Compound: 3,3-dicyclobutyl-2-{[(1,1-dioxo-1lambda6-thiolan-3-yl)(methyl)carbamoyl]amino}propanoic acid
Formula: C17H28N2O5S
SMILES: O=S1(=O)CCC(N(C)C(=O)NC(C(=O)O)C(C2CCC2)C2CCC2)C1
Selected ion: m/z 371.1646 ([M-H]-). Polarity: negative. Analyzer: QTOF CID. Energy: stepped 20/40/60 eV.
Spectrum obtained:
tall [> 30 %]: m/z 222.114 196.135
medium [5–30 %]: m/z 371.165 253.156 179.108
